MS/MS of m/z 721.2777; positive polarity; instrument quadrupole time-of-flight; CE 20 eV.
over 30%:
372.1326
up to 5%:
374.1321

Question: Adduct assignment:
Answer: [2M+Na]+
Question: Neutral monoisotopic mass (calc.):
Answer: 349.1426
Question: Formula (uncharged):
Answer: C20H19N3O3
Question: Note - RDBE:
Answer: 13
